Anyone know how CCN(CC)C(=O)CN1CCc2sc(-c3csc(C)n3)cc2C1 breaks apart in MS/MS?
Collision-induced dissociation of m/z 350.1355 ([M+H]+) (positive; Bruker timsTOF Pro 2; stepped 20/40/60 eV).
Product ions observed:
strong (>30%): 143.119 249.052 350.136 86.098
medium (5-30%): 220.025 208.026 222.041 187.046
weak (<5%): 72.082 135.026 134.019 166.999 178.999 74.098
CCS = 191.3
